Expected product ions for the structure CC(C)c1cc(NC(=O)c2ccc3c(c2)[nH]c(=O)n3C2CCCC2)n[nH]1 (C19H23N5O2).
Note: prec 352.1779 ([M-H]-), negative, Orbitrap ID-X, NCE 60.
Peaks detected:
intense, 30-100%:
133.041 [C7H5N2O-]; 150.068 [C7H8N3O-]
moderate, 5-30%:
132.033 [C7H4N2O-]; 134.036 [C6H4N3O-]; 134.073 [C7H8N3-]; 201.104 [C12H13N2O-]; 282.101 [C14H12N5O2-]; 284.116 [C14H14N5O2-]
